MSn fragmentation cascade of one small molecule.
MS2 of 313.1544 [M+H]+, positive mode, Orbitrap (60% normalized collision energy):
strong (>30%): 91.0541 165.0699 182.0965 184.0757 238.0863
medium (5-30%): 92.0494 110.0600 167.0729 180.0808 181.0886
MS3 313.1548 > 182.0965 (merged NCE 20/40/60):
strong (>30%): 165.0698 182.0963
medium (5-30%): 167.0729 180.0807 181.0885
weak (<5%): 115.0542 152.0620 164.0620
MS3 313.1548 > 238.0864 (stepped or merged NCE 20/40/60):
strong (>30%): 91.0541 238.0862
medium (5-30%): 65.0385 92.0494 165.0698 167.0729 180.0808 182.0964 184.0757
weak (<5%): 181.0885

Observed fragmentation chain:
C18H21N2O3+ -(C5H9NO3)-> C13H12N+
C18H21N2O3+ -(C3H9NO)-> C15H12NO2+
1. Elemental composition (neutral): C18H20N2O3
2. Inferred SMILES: COCCNC(=O)c1cccc(NC(=O)Cc2ccccc2)c1
3. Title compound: N-(2-methoxyethyl)-3-[(phenylacetyl)amino]benzamide
